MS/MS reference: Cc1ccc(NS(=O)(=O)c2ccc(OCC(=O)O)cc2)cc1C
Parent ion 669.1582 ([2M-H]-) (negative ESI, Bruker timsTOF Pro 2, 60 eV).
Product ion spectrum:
High, above 30% of base peak: 276.0704 | Mid, 5-30%: 155.9888, 108.0210, 93.0338 | Low, below 5%: 212.1077, 183.0357
